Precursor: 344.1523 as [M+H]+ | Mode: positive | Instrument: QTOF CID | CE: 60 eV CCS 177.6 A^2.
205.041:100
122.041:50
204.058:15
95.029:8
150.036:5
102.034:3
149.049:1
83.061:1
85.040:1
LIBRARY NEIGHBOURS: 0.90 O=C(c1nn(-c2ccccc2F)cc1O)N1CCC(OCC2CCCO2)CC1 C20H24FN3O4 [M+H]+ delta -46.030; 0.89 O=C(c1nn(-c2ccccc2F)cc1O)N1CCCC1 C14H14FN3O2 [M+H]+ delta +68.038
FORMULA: C17H18FN5O2
SMILES: Cc1nccn1CCCNC(=O)c1nn(-c2ccccc2F)cc1O
